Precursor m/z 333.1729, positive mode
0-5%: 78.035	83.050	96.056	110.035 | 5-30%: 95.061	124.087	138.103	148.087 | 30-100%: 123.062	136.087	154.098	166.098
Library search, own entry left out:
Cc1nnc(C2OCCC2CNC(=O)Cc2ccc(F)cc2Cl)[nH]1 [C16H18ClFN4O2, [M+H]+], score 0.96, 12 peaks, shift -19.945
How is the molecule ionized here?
[M+H]+
Which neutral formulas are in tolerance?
C17H21FN4O2 (+2.3 ppm), C9H25FN6O4S (+4.3 ppm), C14H27F3O3S (+7.0 ppm); 42 CHNOPSFCl formulas within 10 ppm
Which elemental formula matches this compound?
C17H21FN4O2
What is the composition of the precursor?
C17H22FN4O2+
Note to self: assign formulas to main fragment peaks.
148.087 C8H10N3+; 136.087 C7H10N3+; 123.062 C8H8F+
Deduced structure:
Cc1ccc(F)c(CC(=O)NCC2CCOC2c2nnc(C)[nH]2)c1
Which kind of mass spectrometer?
Bruker timsTOF Pro 2
Which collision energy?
40 eV
CCS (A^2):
177.8
